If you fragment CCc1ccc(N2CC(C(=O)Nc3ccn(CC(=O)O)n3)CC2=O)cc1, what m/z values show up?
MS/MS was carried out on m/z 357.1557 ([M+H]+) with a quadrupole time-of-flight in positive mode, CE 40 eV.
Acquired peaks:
96.0562/27 (C4H6N3+)
106.0655/29 (C7H8N+)
119.0733/60 (C8H9N+)
122.0718/24 (C6H8N3+)
134.0968/999 (C9H12N+)
150.0665/46 (C7H8N3O+)
178.0615/296 (C8H8N3O2+)
196.0718/45 (C8H10N3O3+)
224.0669/34 (C9H10N3O4+)
CCS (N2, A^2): 188.3
